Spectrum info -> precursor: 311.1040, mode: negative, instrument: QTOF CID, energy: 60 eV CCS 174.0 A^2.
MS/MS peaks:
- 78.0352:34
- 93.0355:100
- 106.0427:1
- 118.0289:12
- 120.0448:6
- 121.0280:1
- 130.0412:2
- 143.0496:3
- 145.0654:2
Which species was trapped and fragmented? [M-H]-
Determine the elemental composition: C17H16N2O4
Give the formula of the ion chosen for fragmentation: C17H15N2O4-
Determine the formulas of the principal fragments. 143.0496 C10H7O-, 120.0448 C7H6NO-, 118.0289 C7H4NO-, 93.0355 C6H5O-, 78.0352 C5H4N-
Neutral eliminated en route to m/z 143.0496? C7H8N2O3
Unsaturation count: 11
Compound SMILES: O=C(NC1CCCOc2ccccc21)c1ccc(C(=O)O)nc1
What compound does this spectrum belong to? 5-[(2,3,4,5-tetrahydro-1-benzoxepin-5-yl)carbamoyl]pyridine-2-carboxylic acid
